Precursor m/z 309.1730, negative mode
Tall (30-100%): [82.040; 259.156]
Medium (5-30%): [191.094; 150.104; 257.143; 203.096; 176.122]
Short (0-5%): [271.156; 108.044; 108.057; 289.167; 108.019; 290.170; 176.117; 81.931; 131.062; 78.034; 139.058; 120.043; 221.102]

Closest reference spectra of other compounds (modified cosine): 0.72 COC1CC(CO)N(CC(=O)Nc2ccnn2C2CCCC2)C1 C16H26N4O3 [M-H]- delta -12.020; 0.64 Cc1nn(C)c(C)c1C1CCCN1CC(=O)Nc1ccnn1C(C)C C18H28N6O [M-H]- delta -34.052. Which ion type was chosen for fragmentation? [M-H]-. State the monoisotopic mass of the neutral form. 310.1805. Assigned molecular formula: C15H23FN4O2. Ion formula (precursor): C15H22FN4O2-. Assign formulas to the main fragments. 259.156 C14H19N4O-; 257.143 C11H18FN4O2-; 191.094 C9H11N4O-; 150.104 C8H12N3-; 82.040 C3H4N3-. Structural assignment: O=C(CN1CC(F)CC1CO)Nc1ccnn1C1CCCC1. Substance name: N-(1-cyclopentyl-1H-pyrazol-5-yl)-2-[(2S,4S)-4-fluoro-2-(hydroxymethyl)pyrrolidin-1-yl]acetamide. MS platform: Bruker timsTOF Pro 2. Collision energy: 40 eV. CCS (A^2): 181.0.
